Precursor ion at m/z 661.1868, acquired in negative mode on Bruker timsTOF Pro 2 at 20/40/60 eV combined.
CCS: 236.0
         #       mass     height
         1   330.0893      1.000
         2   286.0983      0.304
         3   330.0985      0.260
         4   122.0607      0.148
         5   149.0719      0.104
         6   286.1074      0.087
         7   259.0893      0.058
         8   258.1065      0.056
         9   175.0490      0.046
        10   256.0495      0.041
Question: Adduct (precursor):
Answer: [2M-H]-
Question: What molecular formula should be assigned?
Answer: C16H14FN3O4
Question: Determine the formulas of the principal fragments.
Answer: 330.0893 C16H13FN3O4-
Question: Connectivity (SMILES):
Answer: O=C(O)C1CCCN1C(=O)c1ccc(=O)n(-c2ccc(F)cc2)n1
